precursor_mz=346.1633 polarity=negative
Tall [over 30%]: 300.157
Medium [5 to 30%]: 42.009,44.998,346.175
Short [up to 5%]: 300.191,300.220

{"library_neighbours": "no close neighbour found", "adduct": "[M+HCOO]-", "candidate_formulas": "C14H19N7O (0.0 ppm), C10H24FN3O6 (+0.6 ppm), C16H22F3NO (-0.8 ppm), C9H19F4N7 (+4.3 ppm), C13H23N3O5 (+4.4 ppm); 9 CHNOPSFCl formulas within 5 ppm", "formula": "C14H19N7O", "fragments": "300.157 C14H18N7O-", "smiles": "c1c(CNc2nnnn2CCC)ccc2c1n(C)c(=O)n2C", "instrument": "Orbitrap ID-X", "collision_energy": "NCE 15"}
